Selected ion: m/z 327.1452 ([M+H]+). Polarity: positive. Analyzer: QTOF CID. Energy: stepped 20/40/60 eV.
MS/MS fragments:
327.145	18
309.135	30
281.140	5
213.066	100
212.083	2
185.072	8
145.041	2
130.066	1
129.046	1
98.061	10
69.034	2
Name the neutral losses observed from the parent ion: H2O (water) to 309.135
Top-ranked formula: C17H18N4O3
Unsaturation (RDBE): 11
Please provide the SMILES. c1ccc(-c2noc(C3CC3)n2)cc1C(=O)NC1CCN(C)C1=O
Can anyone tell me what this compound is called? 3-(5-cyclopropyl-1,2,4-oxadiazol-3-yl)-N-(1-methyl-2-oxopyrrolidin-3-yl)benzamide
